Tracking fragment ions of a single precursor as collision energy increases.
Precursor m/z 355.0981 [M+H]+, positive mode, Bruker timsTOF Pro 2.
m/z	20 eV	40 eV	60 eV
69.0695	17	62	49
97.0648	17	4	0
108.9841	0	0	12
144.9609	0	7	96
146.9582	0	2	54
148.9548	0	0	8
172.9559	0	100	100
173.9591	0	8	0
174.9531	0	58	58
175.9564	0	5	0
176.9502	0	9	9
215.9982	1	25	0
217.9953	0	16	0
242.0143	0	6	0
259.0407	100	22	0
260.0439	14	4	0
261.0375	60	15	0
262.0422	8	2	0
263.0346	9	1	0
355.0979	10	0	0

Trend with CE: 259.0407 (C11H13Cl2N2O+) dominant early, 172.9559 (C7H3Cl2O+) dominant late.
Assign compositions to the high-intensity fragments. 259.0407 C11H13Cl2N2O+, 215.9982 C9H8Cl2NO+, 172.9559 C7H3Cl2O+, 144.9609 C6H3Cl2+, 108.9841 C6H2Cl+, 97.0648 C6H9O+, 69.0695 C5H9+
Which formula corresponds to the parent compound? C17H20Cl2N2O2
Assigned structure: O=C(c1cc(Cl)cc(Cl)c1)N1CCN(C(=O)C2CCCC2)CC1
